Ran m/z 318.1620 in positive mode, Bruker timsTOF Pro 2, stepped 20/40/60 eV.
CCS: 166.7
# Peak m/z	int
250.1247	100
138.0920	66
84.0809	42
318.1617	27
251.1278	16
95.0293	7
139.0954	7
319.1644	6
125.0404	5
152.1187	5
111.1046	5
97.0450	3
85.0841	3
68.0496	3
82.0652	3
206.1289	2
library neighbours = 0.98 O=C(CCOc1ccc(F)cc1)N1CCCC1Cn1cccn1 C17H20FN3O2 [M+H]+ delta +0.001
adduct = [M+H]+
formula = C17H20FN3O2
fragments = 250.1247 C14H17FNO2+; 152.1187 C8H14N3+; 125.0404 C7H6FO+; 111.1046 C7H13N+; 97.0450 C6H6F+; 95.0293 C6H4F+; 84.0809 C5H10N+
groups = amide; benzene ring; pyrrolidine; pyrazole; aryl fluoride
smiles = O=C(CCOc1cccc(F)c1)N1CCCC1Cn1cccn1
name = 3-(3-fluorophenoxy)-1-{2-[(1H-pyrazol-1-yl)methyl]pyrrolidin-1-yl}propan-1-one
